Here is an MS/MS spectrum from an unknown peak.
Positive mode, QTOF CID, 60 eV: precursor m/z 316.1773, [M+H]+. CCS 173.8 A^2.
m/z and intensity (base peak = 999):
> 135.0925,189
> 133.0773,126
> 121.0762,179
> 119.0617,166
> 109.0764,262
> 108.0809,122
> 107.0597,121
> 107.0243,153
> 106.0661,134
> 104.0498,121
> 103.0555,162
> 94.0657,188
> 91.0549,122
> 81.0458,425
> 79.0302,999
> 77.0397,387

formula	C16H21N5O2
groups	amide; methoxy; tertiary amine; benzene ring; pyrrolidine
smiles	COC1CC(C(=O)NCc2cccc(-n3cncn3)c2)N(C)C1
name	(2S,4S)-4-methoxy-1-methyl-N-{[3-(1H-1,2,4-triazol-1-yl)phenyl]methyl}pyrrolidine-2-carboxamide
